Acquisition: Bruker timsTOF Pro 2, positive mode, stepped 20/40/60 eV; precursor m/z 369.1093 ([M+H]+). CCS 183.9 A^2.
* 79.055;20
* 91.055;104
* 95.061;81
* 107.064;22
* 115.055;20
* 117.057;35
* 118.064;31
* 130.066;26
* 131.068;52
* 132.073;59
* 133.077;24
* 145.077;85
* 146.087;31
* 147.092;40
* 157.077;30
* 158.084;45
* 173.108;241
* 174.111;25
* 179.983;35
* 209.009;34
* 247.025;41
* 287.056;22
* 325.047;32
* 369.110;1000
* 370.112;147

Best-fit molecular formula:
C17H16ClF3N4
For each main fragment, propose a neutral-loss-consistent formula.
247.025 C10H7ClF3N2+; 209.009 C7H5ClF3N2+; 179.983 C6H2ClF3N+; 173.108 C11H13N2+; 158.084 C10H10N2+; 147.092 C9H11N2+; 145.077 C9H9N2+; 91.055 C7H7+
Molecular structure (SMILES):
Cn1nccc1C1=CC2CCC(C1)N2c1ncc(C(F)(F)F)cc1Cl
